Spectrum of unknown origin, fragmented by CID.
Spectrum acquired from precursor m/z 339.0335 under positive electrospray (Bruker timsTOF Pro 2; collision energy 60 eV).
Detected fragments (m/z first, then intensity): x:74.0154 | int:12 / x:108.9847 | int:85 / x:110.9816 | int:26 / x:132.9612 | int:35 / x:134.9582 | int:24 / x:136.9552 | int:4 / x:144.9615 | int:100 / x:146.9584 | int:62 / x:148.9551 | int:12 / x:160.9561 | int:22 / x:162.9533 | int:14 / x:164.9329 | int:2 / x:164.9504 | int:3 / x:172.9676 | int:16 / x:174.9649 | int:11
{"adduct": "[M+H]+", "formula": "C12H16Cl2N2O3S", "name": "2-(2,6-dichlorobenzenesulfonamido)-N-(propan-2-yl)propanamide", "smiles": "S(=O)(=O)(NC(C)C(=O)NC(C)C)c1c(Cl)cccc1Cl"}
